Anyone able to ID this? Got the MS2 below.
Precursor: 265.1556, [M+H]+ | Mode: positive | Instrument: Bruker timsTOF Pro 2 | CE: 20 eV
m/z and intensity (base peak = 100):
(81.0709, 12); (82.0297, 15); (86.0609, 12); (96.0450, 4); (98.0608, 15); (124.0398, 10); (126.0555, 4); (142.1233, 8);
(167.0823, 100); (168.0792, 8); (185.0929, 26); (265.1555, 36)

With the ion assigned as [M+H]+, the free molecule has mass 265.1556 - 1.0073 = 264.1483.
Accurate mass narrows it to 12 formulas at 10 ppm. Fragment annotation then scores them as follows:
C14H20N2O3 +3.5 ppm, 82%
C9H21ClN6O +6.8 ppm, 58%
C7H17FN8O2 +9.4 ppm, 58%
Chosen: C14H20N2O3. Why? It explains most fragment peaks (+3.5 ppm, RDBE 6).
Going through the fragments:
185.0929 C8H13N2O3+, loss of C6H8
167.0823 C8H11N2O2+, loss of C6H10O
124.0398 C6H6NO2+, loss of C8H15NO
98.0608 C5H8NO+, loss of C9H13NO2
86.0609 C4H8NO+, loss of C10H13NO2
82.0297 C4H4NO+, loss of C10H17NO2
81.0709 C6H9+, loss of C8H12N2O3
Cleavage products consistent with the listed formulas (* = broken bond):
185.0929 *OCCN(*)C(=O)Cc1cc(C)no1
167.0823 *CCN(*)C(=O)Cc1cc(C)no1
124.0398 *C(=O)Cc1cc(C)no1
98.0608 *Cc1cc(C)no1
What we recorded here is 1-(3-cyclobutylmorpholin-4-yl)-2-(3-methyl-1,2-oxazol-5-yl)ethan-1-one, with formula C14H20N2O3 and SMILES Cc1cc(CC(=O)N2CCOCC2C2CCC2)on1.
A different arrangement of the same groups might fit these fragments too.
